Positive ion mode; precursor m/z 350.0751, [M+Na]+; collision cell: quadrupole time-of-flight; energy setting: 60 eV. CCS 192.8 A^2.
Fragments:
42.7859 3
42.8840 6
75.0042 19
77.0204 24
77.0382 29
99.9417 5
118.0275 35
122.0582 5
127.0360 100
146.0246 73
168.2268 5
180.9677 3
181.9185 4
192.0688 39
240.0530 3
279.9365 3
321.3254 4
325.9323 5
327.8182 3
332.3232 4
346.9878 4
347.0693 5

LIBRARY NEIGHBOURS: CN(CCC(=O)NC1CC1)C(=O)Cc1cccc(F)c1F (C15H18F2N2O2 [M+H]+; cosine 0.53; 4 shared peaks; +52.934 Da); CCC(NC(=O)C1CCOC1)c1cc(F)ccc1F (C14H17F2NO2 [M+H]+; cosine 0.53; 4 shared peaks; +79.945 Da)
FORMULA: C14H15F2N3O2S
DIAGNOSTIC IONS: 77.0382 = phenyl
RDBE: 8
SMILES: O=S(=O)(Cc1ccc(F)cc1F)c1nnc2n1CCCCC2
